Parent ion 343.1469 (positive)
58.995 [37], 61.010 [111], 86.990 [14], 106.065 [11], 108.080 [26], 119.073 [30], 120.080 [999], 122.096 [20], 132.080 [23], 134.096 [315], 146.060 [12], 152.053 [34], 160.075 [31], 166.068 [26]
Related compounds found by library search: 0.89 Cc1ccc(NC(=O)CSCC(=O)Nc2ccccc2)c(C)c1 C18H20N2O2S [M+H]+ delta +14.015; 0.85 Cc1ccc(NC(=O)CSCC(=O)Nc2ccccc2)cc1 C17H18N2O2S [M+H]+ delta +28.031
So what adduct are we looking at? [M+H]+
Formulas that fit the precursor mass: C19H22N2O2S (-1.7 ppm), C11H21ClF2N6O2 (+4.0 ppm), C10H21F2N6O3P (+4.5 ppm); 31 CHNOPSFCl formulas within 5 ppm
Deduce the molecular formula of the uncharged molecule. C19H22N2O2S
Give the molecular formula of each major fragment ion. 152.053 C8H10NS+, 134.096 C9H12N+, 120.080 C8H10N+, 61.010 C2H5S+, 58.995 C2H3S+
Rings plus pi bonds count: 10
SMILES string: CCc1ccccc1NC(=O)CSCC(=O)Nc1ccc(C)cc1
MS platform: Orbitrap ID-X
Which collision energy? NCE 60
